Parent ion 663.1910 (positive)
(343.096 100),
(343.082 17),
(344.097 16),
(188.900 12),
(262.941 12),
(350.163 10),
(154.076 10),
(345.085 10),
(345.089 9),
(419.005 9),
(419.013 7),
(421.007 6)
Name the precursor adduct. [2M+Na]+. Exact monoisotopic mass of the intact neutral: 320.1017. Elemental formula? C16H20N2OS2. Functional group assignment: amide, thiophene, thiazole. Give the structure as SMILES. Cc1csc(C2(NC(=O)CCc3ccsc3)CCCC2)n1. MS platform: Bruker timsTOF Pro 2. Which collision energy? 40 eV. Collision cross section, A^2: 245.4.
